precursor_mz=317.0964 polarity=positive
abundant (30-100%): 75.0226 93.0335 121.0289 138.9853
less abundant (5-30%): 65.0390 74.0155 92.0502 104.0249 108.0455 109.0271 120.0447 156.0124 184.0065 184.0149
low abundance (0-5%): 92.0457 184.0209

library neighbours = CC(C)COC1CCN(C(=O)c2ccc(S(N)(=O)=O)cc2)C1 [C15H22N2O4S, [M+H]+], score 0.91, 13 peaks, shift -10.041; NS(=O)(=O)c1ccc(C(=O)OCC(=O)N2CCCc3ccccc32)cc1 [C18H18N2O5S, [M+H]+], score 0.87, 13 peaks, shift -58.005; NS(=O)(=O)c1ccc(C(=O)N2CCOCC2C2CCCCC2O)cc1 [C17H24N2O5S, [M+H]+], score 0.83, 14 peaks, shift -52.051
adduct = [M+H]+
candidate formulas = C14H10F2N6O (+2.2 ppm), C15H21ClO3S (-2.8 ppm), C16H16N2O3S (+3.0 ppm), C8H20N4O5S2 (+5.1 ppm); 65 CHNOPSFCl formulas within 10 ppm
formula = C16H16N2O3S
precursor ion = C16H17N2O3S+
groups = amide, sulfonamide, benzene ring
smiles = CC1CN(C(=O)c2ccc(S(N)(=O)=O)cc2)c2ccccc21
name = 4-(3-methyl-2,3-dihydro-1H-indole-1-carbonyl)benzene-1-sulfonamide
instrument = Bruker timsTOF Pro 2
collision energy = 60 eV
ccs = 176.7
